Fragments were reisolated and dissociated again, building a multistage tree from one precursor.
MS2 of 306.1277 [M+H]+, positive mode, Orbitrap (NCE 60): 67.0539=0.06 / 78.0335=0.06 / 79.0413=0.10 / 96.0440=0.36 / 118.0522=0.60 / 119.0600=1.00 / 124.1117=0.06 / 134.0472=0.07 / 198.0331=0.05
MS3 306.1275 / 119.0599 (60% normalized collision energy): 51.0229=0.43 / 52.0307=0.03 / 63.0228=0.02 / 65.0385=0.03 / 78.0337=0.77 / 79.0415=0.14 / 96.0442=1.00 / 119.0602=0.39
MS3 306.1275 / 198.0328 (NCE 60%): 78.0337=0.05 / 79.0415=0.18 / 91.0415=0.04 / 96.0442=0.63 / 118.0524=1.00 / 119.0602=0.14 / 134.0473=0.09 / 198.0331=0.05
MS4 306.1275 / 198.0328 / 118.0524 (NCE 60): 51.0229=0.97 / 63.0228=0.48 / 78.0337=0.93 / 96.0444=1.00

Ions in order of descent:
C15H20N3O2S+, minus C8H13NO2S gives C7H7N2+
C15H20N3O2S+, minus C8H12 gives C7H8N3O2S+, minus H2NO2S gives C7H6N2+
1. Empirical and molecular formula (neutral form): C15H19N3O2S
2. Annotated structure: O=S(=O)(c1cnc2ccccn12)N1CCCC(C2CC2)C1
